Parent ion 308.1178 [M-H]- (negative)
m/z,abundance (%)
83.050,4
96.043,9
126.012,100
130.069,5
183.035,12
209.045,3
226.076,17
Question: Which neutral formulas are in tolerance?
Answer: C12H21ClFN3O3 (-1.5 ppm), C15H20ClN3O2 (+2.2 ppm), C13H19N5O2S (-2.8 ppm), C10H20FN5O3S (-6.5 ppm), C18H16FN3O (-8.6 ppm); 33 CHNOPSFCl formulas within 10 ppm
Question: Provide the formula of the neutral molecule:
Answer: C15H20ClN3O2
Question: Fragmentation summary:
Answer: 226.076 C10H13ClN3O-, 183.035 C8H8ClN2O-, 126.012 C6H5ClN-
Question: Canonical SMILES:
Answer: C1C(=O)NCCN(CC(=O)Nc2ccc(Cl)cc2)C1(C)C
Question: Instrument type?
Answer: Bruker timsTOF Pro 2
Question: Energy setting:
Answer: 40 eV
Question: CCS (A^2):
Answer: 175.1
